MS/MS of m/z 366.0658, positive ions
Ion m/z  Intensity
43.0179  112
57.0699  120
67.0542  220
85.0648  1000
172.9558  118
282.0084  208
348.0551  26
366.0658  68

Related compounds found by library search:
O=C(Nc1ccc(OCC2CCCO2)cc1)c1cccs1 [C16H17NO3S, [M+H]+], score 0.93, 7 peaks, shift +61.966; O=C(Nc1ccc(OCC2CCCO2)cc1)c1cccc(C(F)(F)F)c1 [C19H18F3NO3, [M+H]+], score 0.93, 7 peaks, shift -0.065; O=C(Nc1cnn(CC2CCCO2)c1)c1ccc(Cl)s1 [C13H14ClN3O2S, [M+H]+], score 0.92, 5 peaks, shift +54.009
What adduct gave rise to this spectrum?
[M+H]+
What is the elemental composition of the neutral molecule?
C18H17Cl2NO3
Identify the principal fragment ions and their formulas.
282.0084 C13H10Cl2NO2+, 172.9558 C7H3Cl2O+, 85.0648 C5H9O+, 67.0542 C5H7+, 57.0699 C4H9+, 43.0179 C2H3O+
Identify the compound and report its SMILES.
O=C(Nc1ccccc1OCC1CCCO1)c1cc(Cl)cc(Cl)c1
Instrument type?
Orbitrap ID-X
Which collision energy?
NCE 20
